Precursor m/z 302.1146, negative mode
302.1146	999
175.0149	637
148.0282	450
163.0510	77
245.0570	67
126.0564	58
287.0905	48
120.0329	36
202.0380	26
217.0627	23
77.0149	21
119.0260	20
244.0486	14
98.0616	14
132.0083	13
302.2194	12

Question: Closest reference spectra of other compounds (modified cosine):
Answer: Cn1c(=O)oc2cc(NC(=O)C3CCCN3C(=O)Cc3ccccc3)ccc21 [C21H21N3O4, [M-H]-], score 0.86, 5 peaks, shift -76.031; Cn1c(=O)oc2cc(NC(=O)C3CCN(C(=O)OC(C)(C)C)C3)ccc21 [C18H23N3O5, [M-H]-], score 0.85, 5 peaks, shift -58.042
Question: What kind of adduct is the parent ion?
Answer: [M-H]-
Question: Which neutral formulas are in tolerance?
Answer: C15H17N3O4 (-0.1 ppm), C15H23ClFNS (-1.7 ppm), C10H18ClN7O2 (+2.7 ppm), C12H24ClF2NOS (-5.4 ppm); 36 CHNOPSFCl formulas within 10 ppm
Question: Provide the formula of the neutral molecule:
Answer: C15H17N3O4
Question: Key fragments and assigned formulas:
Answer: 287.0905 C14H13N3O4-; 245.0570 C12H9N2O4-; 175.0149 C8H3N2O3-; 163.0510 C8H7N2O2-; 148.0282 C7H4N2O2-; 126.0564 C6H8NO2-; 120.0329 C6H4N2O-
Question: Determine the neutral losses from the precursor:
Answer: CH3 (a methyl radical) to 287.0905
Question: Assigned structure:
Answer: CCN1CC(C(=O)Nc2ccc3c(c2)oc(=O)n3C)CC1=O
Question: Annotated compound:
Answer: 1-ethyl-N-(3-methyl-2-oxo-2,3-dihydro-1,3-benzoxazol-6-yl)-5-oxopyrrolidine-3-carboxamide
Question: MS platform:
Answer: Bruker timsTOF Pro 2
Question: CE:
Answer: 20/40/60 eV combined
Question: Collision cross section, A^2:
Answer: 177.1
